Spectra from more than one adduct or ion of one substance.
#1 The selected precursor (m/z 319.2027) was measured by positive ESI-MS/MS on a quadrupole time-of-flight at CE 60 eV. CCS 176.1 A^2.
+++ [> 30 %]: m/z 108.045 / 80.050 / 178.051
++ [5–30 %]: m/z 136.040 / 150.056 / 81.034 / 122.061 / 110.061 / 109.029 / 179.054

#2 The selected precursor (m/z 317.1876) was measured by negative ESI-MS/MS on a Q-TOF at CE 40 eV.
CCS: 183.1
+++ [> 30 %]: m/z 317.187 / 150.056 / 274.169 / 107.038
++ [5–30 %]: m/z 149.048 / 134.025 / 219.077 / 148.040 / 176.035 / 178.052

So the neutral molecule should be 318.1954 from 319.2027 as [M+H]+; 318.1949 from 317.1876 as [M-H]-.
1. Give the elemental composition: C18H26N2O3
2. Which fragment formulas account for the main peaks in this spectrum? from the [M+H]+ precursor, 178.051 C9H8NO3+, 150.056 C8H8NO2+, 136.040 C7H6NO2+, 108.045 C6H6NO+, 80.050 C5H6N+
3. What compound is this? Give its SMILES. C(=O)(c1cc(NC(C)=O)ccc1O)N1CCCC1CCC(C)C
